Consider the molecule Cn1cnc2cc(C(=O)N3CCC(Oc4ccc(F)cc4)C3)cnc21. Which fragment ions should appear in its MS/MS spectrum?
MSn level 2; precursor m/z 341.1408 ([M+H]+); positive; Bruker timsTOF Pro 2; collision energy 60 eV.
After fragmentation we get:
133.064 (999), 189.078 (631), 132.056 (212), 229.110 (115), 160.051 (104), 162.067 (89), 161.083 (56), 146.072 (40)
